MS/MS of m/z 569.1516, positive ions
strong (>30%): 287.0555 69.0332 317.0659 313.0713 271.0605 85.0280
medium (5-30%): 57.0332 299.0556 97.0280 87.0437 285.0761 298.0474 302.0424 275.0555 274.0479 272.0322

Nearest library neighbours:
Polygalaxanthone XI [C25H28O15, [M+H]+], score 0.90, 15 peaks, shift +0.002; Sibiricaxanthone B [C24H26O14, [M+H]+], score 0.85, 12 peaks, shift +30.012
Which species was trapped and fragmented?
[M+H]+
Monoisotopic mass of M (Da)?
568.1428
Predicted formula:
C25H28O15
Assigned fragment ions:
317.0659 C16H13O7+, 287.0555 C15H11O6+, 69.0332 C4H5O+
How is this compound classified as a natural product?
Shikimates and Phenylpropanoids / Xanthones / Plant xanthones
In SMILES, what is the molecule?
COc1cc2c(=O)c3c(O)c(C4OC(COC5OCC(O)(CO)C5O)C(O)C(O)C4O)c(O)cc3oc2cc1O
Any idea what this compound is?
Polygalaxanthone III
Instrument:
Orbitrap ID-X
CE:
NCE 60%
